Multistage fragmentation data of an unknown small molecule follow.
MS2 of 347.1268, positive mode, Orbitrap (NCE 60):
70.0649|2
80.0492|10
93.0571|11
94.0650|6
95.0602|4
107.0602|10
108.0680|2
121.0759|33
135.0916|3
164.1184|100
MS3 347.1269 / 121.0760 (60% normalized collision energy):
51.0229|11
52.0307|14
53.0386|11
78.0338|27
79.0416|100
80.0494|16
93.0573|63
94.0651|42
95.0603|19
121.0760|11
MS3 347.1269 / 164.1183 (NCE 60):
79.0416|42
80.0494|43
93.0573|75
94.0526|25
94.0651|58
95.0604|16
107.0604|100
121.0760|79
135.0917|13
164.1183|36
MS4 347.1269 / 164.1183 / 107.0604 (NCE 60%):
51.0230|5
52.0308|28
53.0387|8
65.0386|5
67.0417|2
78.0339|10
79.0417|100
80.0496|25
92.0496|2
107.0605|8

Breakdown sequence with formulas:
C17H20ClN4O2+, minus C10H11ClN2O2 gives C7H9N2+
C17H20ClN4O2+, minus C8H6ClNO2 gives C9H14N3+, minus C3H7N gives C6H7N2+
- which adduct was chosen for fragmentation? [M+H]+
- Write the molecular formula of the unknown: C17H19ClN4O2
- Compound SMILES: COc1cc(NC(=O)N2CCN(c3ccncc3)CC2)ccc1Cl
